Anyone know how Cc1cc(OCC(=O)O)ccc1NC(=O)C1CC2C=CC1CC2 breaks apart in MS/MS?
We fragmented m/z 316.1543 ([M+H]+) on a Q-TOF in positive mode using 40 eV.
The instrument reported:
<79.0547, 7>
<93.0579, 8>
<107.0859, 4>
<121.0525, 10>
<122.0602, 9>
<134.0605, 5>
<136.0763, 6>
<160.0762, 3>
<180.0659, 100>
<190.0869, 4>
<208.0610, 3>
<236.0920, 4>
CCS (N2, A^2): 180.4
